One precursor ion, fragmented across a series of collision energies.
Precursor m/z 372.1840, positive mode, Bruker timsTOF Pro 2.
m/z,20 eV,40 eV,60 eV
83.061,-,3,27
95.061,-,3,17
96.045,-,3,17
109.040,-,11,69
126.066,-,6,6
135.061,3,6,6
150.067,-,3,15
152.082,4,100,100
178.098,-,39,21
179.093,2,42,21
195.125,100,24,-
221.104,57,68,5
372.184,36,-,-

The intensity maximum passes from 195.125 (C9H15N4O+) at low energy to 152.082 (C7H10N3O+) at high energy.
ADDUCT: [M+H]+
FRAGMENTS: 221.104 C10H13N4O2+, 195.125 C9H15N4O+, 152.082 C7H10N3O+, 96.045 C5H6NO+, 95.061 C5H7N2+, 83.061 C4H7N2+
FORMULA: C19H22FN5O2
SMILES: COc1ccnc(N2CCN(C(=O)NC3CC3c3ccc(F)cc3)CC2)n1
